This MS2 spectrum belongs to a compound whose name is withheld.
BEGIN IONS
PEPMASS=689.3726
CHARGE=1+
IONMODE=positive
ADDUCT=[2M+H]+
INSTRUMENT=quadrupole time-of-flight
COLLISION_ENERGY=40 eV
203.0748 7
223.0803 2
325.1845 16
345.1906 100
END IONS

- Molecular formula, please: C16H23F3N4O
- Any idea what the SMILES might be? CCn1ncc(NC(=O)NC2CCC3CCCC3C2)c1C(F)(F)F
